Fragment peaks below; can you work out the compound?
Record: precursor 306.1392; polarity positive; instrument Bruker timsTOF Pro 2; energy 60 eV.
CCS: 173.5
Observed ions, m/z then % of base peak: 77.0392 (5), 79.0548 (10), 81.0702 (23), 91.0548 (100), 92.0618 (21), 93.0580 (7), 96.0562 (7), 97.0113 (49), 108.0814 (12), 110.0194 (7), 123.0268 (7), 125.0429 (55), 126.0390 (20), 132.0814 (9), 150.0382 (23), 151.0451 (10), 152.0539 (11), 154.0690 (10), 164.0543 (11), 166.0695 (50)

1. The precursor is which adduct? [M+H]+
2. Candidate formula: C14H19N5OS
3. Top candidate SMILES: c1(NC(=O)NCC2CCCc3sc(C)nc32)cnn(C)c1
